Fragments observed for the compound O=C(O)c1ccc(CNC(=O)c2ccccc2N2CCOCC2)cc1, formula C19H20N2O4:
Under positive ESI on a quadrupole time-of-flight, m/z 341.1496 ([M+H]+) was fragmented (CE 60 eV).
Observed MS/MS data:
30-100%: 91.0547	115.0547	117.0579	118.0657	132.0813	143.0735	144.0816	160.0764
